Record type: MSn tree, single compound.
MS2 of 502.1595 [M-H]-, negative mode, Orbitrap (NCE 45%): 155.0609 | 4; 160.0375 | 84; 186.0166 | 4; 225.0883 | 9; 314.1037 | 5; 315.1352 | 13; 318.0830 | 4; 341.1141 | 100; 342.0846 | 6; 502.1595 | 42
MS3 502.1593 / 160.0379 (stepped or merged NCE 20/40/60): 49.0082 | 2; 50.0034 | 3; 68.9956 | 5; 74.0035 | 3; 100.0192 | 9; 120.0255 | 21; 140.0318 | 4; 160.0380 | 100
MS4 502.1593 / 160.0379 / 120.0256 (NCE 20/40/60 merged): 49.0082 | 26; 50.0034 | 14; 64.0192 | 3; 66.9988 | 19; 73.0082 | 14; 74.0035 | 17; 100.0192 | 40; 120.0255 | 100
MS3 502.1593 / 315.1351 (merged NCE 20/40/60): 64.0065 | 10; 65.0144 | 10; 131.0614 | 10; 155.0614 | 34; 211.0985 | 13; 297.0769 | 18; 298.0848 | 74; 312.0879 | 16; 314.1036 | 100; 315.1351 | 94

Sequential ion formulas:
C26H19F3N7O-, minus C19H14N6O gives C7H5F3N-, minus F2H2 gives C7H3FN-
C26H19F3N7O-, minus C8H4F3NO gives C18H15N6-
FORMULA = C26H20F3N7O
CLASS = Benzene and substituted derivatives / Anilides
NAME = NVP-BHG712
SMILES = Cc1ccc(C(=O)Nc2cccc(C(F)(F)F)c2)cc1Nc1nc(-c2cccnc2)nc2c1cnn2C
